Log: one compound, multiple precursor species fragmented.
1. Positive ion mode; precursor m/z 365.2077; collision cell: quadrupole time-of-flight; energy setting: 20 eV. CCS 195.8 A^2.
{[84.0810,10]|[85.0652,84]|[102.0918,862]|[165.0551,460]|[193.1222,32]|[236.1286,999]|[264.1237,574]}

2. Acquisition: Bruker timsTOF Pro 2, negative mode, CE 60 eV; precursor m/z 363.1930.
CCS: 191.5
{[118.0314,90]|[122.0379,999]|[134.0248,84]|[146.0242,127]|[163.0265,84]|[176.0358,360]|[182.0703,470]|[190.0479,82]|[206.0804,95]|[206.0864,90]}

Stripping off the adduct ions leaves 364.2004 from 365.2077 as [M+H]+; 364.2003 from 363.1930 as [M-H]-.
Question: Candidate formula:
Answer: C19H28N2O5
Question: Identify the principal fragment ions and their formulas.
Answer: from the [M+H]+ precursor, 264.1237 C14H18NO4+, 236.1286 C13H18NO3+, 165.0551 C9H9O3+, 102.0918 C5H12NO+, 85.0652 C5H9O+
Question: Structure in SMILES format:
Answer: c1(OC)cc(OC)cc(C(=O)NC(C(=O)NCC2CCCO2)C(C)C)c1
